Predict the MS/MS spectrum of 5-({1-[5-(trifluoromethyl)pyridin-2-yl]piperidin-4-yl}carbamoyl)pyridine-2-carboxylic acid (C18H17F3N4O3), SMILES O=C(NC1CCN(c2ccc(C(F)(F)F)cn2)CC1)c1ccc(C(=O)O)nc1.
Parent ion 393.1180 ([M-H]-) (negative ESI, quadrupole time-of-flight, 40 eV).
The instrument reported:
# Mid-size peaks (5-30%)
78.0342; 120.0441; 133.0639; 135.0407; 147.0560; 161.0335; 175.0885; 199.0533; 270.0865; 273.0876
# Big peaks (30-100%)
214.0589; 349.1296
Collision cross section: 204.1
